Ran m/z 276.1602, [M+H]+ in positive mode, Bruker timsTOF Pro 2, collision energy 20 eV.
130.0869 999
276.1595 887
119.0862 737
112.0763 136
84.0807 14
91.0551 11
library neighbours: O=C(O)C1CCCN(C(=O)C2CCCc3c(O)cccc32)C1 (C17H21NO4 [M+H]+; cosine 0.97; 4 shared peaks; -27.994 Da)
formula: C16H21NO3
fragments: 130.0869 C6H12NO2+, 119.0862 C9H11+, 112.0763 C6H10NO+
smiles: Cc1cccc(C(C)C(=O)N2CCC(C(=O)O)CC2)c1
